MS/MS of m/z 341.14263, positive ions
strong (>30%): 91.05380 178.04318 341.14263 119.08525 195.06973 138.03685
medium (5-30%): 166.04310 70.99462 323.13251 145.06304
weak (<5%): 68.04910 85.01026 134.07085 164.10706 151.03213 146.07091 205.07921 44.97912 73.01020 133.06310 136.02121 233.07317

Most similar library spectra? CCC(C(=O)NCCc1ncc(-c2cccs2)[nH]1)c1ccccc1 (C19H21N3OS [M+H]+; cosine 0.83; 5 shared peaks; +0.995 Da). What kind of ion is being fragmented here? [M+H]+. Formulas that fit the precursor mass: C18H20N4OS (-1.3 ppm), C12H23Cl2FN6 (+2.4 ppm), C20H21ClN2O (+3.3 ppm), C15H27ClFO3P (-5.0 ppm); 30 CHNOPSFCl formulas within 5 ppm. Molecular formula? C18H20N4OS. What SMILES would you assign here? CCC(C(=O)NCCc1csc(-n2cccn2)n1)c1ccccc1. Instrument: Orbitrap ID-X. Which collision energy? NCE 20/30/45/60 merged.
